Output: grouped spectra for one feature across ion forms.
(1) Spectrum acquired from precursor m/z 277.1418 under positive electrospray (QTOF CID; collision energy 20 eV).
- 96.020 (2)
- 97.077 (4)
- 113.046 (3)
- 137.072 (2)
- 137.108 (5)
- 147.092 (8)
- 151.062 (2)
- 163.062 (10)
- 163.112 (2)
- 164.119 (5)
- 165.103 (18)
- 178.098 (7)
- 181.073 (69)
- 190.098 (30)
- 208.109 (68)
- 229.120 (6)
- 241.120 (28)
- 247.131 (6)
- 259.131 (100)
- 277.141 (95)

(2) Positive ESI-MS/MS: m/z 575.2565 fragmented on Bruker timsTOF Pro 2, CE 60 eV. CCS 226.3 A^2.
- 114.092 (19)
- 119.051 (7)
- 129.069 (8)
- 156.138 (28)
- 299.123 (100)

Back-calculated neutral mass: 276.1345 from 277.1418 as [M+H]+; 276.1336 from 575.2565 as [2M+Na]+.
Deduce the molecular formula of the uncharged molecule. C12H16N6O2
Fragment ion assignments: from the [2M+Na]+ precursor, 299.123 C12H16N6NaO2+
Can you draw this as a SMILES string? CCn1nccc1C1OCCC1NC(=O)c1nc[nH]n1
